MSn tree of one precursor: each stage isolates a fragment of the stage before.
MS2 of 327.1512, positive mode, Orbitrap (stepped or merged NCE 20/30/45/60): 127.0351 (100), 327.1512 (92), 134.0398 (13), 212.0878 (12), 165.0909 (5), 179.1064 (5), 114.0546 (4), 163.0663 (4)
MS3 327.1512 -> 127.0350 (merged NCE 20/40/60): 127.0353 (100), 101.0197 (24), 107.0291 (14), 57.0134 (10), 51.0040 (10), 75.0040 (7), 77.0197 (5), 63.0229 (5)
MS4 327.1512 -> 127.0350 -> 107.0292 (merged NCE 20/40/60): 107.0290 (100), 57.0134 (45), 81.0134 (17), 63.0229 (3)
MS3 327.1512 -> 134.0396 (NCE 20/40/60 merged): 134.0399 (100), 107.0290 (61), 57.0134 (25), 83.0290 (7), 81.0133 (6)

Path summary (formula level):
C16H21F2N2O3+ -(C9H16N2O3)-> C7H5F2+ -(FH)-> C7H4F+
C16H21F2N2O3+ -(C8H16FNO3)-> C8H5FN+
Q: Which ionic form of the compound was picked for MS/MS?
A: [M+H]+
Q: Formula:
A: C16H20F2N2O3
Q: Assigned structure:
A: C1CN(C(=O)C2CN(Cc3ccc(F)c(F)c3)CCO2)CCO1
